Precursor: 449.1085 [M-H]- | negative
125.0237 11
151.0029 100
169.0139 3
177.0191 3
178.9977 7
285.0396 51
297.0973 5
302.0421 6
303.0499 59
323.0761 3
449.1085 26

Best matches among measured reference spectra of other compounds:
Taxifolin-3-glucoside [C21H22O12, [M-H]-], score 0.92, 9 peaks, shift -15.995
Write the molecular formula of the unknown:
C21H22O11
Fragment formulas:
303.0499 C15H11O7-; 302.0421 C15H10O7-; 297.0973 C14H17O7-; 285.0396 C15H9O6-; 178.9977 C8H3O5-; 177.0191 C9H5O4-; 151.0029 C7H3O4-; 125.0237 C6H5O3-
Any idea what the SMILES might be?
CC1OC(OC2C(=O)c3c(O)cc(O)cc3OC2c2ccc(O)c(O)c2)C(O)C(O)C1O
Which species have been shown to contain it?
Smilax glabra, Vitis vinifera, among others
Instrument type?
Orbitrap ID-X
CE:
NCE 20%
